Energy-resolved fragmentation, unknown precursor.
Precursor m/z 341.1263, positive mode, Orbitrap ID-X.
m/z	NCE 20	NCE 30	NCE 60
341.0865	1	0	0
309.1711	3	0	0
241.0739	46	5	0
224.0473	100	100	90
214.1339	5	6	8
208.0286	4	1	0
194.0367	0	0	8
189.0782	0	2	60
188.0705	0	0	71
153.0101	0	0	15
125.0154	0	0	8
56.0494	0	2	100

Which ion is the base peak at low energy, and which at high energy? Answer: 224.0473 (C11H11ClNO2+) and 56.0494 (C3H6N+), respectively.
What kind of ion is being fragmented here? [M+H]+
Write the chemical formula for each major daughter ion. 241.0739 C11H14ClN2O2+, 224.0473 C11H11ClNO2+, 188.0705 C11H10NO2+, 153.0101 C8H6ClO+, 56.0494 C3H6N+
Empirical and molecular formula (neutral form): C16H21ClN2O4
Tentative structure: CC(C)(C)OC(=O)NCCN1Cc2cc(Cl)ccc2OCC1=O
